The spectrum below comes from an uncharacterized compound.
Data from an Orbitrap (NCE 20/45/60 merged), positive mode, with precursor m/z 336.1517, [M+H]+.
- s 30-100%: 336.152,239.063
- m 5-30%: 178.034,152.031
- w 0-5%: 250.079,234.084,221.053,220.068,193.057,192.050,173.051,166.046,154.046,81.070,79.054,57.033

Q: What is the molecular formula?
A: C17H19F2N3O2
Q: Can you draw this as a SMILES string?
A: Cc1cc(C(=O)NCC2CCCOC2)nn1-c1ccc(F)cc1F
